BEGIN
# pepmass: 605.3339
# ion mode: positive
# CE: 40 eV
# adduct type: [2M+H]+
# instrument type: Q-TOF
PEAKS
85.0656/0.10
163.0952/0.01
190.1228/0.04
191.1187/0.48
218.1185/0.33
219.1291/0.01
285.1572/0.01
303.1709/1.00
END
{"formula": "C17H22N2O3", "precursor_ion": "C34H45N4O6+", "fragments": "303.1709 C17H23N2O3+; 218.1185 C13H16NO2+; 191.1187 C11H15N2O+; 190.1228 C12H16NO+; 85.0656 C5H9O+", "smiles": "C(c1cccc(NC(=O)C2(C)CCCO2)c1)N1CCCC1=O", "name": "2-methyl-N-{3-[(2-oxopyrrolidin-1-yl)methyl]phenyl}oxolane-2-carboxamide"}
